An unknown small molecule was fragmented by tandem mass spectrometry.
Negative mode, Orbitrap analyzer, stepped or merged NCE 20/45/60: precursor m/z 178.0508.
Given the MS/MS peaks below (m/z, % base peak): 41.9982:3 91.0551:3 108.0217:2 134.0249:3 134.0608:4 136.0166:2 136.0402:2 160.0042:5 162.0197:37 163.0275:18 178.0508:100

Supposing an [M-H]- ion, M works out to 178.0508 + 1.0073 = 179.0581 Da.
3 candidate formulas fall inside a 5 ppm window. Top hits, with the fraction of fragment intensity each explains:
C7H11F2NS +0.3 ppm, 82%
C9H9NO3 -0.9 ppm, 94%
C4H10ClN5O +3.8 ppm, 10%
m/z 134.0608 unexplained by C7H11F2NS; explained by C9H9NO3 as C8H8NO-.
Most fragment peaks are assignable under C9H9NO3, so it is kept (-0.9 ppm, RDBE 6).
Identify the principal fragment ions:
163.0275 C8H5NO3-, loss of a methyl radical (CH3)
162.0197 C8H4NO3-, loss of CH4
134.0608 C8H8NO-, loss of CO2
91.0551 C7H7-, loss of C2HNO3
To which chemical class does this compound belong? Isoindoles and derivatives / Isoindoles
The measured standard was 4,6-Dihydroxy-3-methyl-2,3-dihydroisoindol-1-one (C9H9NO3), SMILES CC1NC(=O)c2cc(O)cc(O)c21.
